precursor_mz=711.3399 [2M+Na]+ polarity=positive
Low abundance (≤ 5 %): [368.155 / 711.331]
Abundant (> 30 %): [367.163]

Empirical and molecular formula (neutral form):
C19H24N2O4
MS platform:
Bruker timsTOF Pro 2
Energy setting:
20/40/60 eV combined
Collision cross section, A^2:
245.0
